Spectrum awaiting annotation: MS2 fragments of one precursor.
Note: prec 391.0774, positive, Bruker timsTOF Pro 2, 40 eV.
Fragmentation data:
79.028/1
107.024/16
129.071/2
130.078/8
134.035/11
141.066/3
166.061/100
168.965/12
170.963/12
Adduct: [M+H]+
Formula: C17H19BrN4O2
Smiles: COCc1cc(NC(=O)N2CC(Cc3ccccc3Br)C2)ncn1
